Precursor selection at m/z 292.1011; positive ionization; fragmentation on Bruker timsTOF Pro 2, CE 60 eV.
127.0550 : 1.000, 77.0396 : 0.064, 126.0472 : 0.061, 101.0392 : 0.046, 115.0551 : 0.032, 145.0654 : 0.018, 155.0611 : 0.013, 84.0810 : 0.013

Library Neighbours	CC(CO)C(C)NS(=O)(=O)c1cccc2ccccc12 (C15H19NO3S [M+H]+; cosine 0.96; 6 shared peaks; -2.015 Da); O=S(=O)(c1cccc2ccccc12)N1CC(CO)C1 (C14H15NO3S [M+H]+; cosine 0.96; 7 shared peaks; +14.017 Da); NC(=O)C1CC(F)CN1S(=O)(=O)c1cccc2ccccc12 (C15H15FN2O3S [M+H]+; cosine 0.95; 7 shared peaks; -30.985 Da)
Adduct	[M+H]+
Candidate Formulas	C10H20F3NOS2 (-0.1 ppm), C15H17NO3S (+3.1 ppm), C12H21NO3S2 (-8.5 ppm); 32 CHNOPSFCl formulas within 10 ppm
Formula	C15H17NO3S
Fragments	127.0550 C10H7+; 126.0472 C10H6+; 77.0396 C6H5+
Smiles	O=S(=O)(c1cccc2ccccc12)N1CCCC1CO
